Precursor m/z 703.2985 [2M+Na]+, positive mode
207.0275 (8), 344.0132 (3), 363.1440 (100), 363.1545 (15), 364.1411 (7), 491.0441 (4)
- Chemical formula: C18H20N4O3
- Common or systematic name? N-[1-(2,3-dihydro-1,4-benzodioxine-5-carbonyl)piperidin-4-yl]pyridazin-3-amine
- Can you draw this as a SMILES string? O=C(c1cccc2c1OCCO2)N1CCC(Nc2cccnn2)CC1
- MS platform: Bruker timsTOF Pro 2
- Which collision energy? 40 eV
